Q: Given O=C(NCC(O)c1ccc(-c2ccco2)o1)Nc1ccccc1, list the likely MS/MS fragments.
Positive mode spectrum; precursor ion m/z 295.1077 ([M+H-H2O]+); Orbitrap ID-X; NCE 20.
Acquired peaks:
Dominant (over 30%): 176.0704 [C10H10NO2+]. Intermediate (5 to 30%): 158.0597 [C10H8NO+]	148.0754 [C9H10NO+]	130.0648 [C9H8N+]	94.0648 [C6H8N+]. Minor (up to 5%): 94.0284 [C5H4NO+]	80.0491 [C5H6N+]	202.0497 [C11H8NO3+]	108.0440 [C6H6NO+].
